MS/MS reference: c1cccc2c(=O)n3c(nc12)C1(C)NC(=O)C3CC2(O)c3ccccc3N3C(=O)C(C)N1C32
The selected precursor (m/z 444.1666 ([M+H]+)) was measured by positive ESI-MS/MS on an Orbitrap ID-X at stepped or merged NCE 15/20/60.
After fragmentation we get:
strong (>30%): 171.0919 199.0866 228.0770
medium (5-30%): 130.0650 144.0807 154.0651 426.1572
weak (<5%): 169.0762 171.0557 173.0713 187.0863 200.0822 240.0768 444.1673
